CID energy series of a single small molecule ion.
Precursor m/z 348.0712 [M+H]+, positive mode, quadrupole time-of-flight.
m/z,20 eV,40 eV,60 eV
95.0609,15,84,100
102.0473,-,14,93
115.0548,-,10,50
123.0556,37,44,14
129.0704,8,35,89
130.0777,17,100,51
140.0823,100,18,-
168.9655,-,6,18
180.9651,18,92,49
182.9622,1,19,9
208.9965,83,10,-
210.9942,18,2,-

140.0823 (C6H10N3O+) is most intense at low collision energy but is overtaken by 95.0609 (C5H7N2+) at high collision energy.
Provide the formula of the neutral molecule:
C16H18BrN3O
Annotation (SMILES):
Cc1cc(CC(=O)NC2(c3ccc(Br)cc3)CCC2)n[nH]1
Structure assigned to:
N-[1-(4-bromophenyl)cyclobutyl]-2-(5-methyl-1H-pyrazol-3-yl)acetamide
